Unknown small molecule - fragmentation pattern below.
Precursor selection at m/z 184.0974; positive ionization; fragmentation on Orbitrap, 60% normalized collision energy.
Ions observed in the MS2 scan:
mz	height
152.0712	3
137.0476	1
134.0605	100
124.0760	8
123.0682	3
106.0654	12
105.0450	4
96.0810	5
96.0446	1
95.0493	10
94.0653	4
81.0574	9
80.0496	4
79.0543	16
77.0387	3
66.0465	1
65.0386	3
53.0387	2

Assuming [M+H]+, subtracting the adduct gives 184.0974 - 1.0073 = 183.0901 Da for the neutral.
Mass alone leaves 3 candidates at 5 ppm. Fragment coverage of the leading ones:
C6H14FNO4 -3.1 ppm, 0%
C9H13NO3 +3.2 ppm, 46%
C7H15F2NS +4.4 ppm, 0%
Best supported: C9H13NO3, mass error +3.2 ppm, RDBE 4.
Candidate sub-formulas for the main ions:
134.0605 C8H8NO+, loss of CH6O2
124.0760 C7H10NO+, loss of C2H4O2
106.0654 C7H8N+, loss of C2H6O3
96.0810 C6H10N+, loss of C3H4O3
81.0574 C5H7N+, loss of C4H7O3
Pathway/superclass/class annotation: Alkaloids; Nicotinic acid alkaloids; Pyridine alkaloids
The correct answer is Ginkgotoxin, C9H13NO3, SMILES COCc1c(CO)cnc(C)c1O.
